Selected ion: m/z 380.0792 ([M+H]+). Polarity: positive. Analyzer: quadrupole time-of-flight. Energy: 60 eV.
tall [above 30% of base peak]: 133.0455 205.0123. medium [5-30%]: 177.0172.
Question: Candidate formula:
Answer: C18H18FNO3S2
Question: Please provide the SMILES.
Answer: C=CCN(C(=O)c1ccc(-c2ccccc2F)s1)C1CCS(=O)(=O)C1
